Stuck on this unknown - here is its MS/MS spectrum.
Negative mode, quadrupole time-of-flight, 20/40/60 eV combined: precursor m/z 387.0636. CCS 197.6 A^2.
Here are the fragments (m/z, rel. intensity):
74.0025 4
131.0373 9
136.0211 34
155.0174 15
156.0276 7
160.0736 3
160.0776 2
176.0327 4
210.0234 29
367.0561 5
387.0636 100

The [M-H]- assignment implies a neutral mass of 387.0636 + 1.0073 = 388.0709 Da.
Even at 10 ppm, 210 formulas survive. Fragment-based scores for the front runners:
C13H10FN10O2P -0.3 ppm, 100%
C14H18ClFN6S2 +0.5 ppm, 100%
C18H13FN2O7 +0.5 ppm, 100%
C16H15F3N2O4S +1.1 ppm, 100%
Both C16H15F3N2O4S and C18H13FN2O7 annotate the same product ions, yet the formula is C16H15F3N2O4S (+1.1 ppm, RDBE 9).
Working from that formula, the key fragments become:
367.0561 C16H13F2N2O4S-, loss of hydrogen fluoride (FH)
210.0234 C9H8NO3S-, loss of C7H6F3NO
176.0327 C7H5F3NO-, loss of C9H9NO3S
155.0174 C7H7O2S-, loss of C9H7F3N2O2
131.0373 C8H5NO-, loss of C8H9F3NO3S
Interpreted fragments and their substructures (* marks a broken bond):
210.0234 *C(=O)NCc1ccc(S(C)(=O)=O)cc1
176.0327 *c1cccc(OCC(F)(F)F)n1
155.0174 *c1ccc(S(C)(=O)=O)cc1
131.0373 *C(=O)NCc1ccc(*)cc1
Conclusion: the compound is c1ccc(C(=O)NCc2ccc(S(C)(=O)=O)cc2)nc1OCC(F)(F)F, formula C16H15F3N2O4S.
